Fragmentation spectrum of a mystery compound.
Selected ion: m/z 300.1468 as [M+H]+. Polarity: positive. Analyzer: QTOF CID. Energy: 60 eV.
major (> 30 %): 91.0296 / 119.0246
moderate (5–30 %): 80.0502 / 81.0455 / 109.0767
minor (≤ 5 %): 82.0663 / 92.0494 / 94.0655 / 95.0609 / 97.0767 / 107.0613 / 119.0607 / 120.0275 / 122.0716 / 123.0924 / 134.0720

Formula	C15H17N5O2
Smiles	c1(C(=O)NC2CCOC2c2cnn(CC)c2)c[nH]c(C#N)c1
